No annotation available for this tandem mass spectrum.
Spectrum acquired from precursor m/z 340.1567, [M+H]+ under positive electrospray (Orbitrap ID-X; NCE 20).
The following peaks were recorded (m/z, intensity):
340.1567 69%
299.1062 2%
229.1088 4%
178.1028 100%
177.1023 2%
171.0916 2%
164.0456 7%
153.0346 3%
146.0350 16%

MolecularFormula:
C18H18FN5O
Proposed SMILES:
O=C(NC1CCCN(c2ccccc2F)C1)c1cnn2cccnc12
